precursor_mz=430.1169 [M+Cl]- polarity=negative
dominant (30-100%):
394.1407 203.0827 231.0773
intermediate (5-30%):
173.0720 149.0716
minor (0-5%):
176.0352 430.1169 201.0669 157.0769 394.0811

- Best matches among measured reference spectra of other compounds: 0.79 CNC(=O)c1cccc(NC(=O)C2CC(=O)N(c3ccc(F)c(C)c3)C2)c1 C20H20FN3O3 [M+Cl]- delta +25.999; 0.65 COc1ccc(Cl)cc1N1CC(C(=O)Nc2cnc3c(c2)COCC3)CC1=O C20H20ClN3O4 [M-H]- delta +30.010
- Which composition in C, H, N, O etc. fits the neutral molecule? C21H21N3O5
- Precursor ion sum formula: C21H21ClN3O5-
- Which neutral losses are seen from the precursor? ClH (hydrogen chloride) to 394.1407
- Top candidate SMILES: O=C(Nc1cnc2c(c1)COCC2)C1CC(=O)N(c2ccc3c(c2)OCCO3)C1
- Instrument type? Orbitrap ID-X
- CE: merged NCE 15/20/60
